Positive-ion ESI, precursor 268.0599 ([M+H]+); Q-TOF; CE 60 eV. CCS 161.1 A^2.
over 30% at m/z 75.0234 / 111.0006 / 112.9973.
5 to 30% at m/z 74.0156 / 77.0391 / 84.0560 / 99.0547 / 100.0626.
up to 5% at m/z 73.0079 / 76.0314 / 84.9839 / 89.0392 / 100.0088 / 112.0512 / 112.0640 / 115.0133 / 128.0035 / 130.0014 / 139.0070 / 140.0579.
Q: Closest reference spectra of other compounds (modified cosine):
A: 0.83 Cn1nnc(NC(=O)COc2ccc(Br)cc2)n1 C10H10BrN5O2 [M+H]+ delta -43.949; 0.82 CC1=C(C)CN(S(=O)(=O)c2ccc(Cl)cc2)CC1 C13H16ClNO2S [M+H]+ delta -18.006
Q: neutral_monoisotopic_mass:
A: 267.0523
Q: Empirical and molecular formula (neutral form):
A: C10H10ClN5O2
Q: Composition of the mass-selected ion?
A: C10H11ClN5O2+
Q: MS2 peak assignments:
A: 111.0006 C6H4Cl+, 100.0626 C2H6N5+, 77.0391 C6H5+, 75.0234 C6H3+, 74.0156 C6H2+
Q: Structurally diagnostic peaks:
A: 77.0391 = phenyl
Q: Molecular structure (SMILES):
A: Cn1nnc(NC(=O)COc2ccc(Cl)cc2)n1
